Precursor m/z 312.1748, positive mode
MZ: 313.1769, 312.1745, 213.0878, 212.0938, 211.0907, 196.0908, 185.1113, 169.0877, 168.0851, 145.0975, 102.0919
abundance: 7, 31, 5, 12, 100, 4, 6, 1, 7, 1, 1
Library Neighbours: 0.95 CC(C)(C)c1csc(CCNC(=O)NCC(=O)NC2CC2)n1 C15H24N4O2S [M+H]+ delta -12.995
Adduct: [M+H]+
Neutral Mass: 311.1667
Candidate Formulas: C23H21N (+0.4 ppm), C15H25N3O2S (+2.5 ppm), C14H30ClNO2S (-3.4 ppm), C15H22FN3O3 (+9.7 ppm), C12H21N7O3 (-9.8 ppm); 24 CHNOPSFCl formulas within 10 ppm
Formula: C15H25N3O2S
Fragments: 211.0907 C10H15N2OS+, 196.0908 C9H14N3S+, 185.1113 C9H17N2S+, 168.0851 C9H14NS+
Smiles: CC(C)(C)c1csc(CCNC(=O)NCC2CCOC2)n1
Instrument: Bruker timsTOF Pro 2
Collision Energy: 20 eV
Ccs: 176.3
